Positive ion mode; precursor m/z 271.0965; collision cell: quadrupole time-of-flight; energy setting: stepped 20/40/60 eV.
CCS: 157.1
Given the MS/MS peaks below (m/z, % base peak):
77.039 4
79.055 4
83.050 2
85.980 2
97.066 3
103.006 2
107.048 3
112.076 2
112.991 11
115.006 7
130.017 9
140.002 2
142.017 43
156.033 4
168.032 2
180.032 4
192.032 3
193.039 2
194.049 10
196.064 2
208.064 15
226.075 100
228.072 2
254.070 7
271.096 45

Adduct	[M+H]+
Formula	C11H15ClN4O2
Rdbe	6
Smiles	NC(=O)C(O)C1CCN(c2ncc(Cl)cn2)CC1
